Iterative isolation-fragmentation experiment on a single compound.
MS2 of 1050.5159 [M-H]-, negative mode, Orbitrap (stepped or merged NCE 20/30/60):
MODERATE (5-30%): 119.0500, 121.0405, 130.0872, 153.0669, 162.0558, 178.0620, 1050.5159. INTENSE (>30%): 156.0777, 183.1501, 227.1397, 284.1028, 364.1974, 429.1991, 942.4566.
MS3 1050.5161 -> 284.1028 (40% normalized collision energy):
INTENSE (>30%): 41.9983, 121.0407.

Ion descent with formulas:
C52H68N13O11- -(C37H54N10O8)-> C15H14N3O3-
Question: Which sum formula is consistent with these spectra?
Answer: C52H69N13O11
Question: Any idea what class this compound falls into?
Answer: Carboxylic acids and derivatives / Amino acids, peptides, and analogues
Question: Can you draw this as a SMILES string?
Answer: CCC(C)C(NC(=O)C1CCCN1C(=O)C(Cc1cnc[nH]1)NC(=O)C(CCCCNC(=O)C(CCCN=C(N)N)NC(=O)OCc1ccccc1)NC(=O)C(Cc1ccc(O)cc1)NC(=O)c1cccnc1)C(=O)O
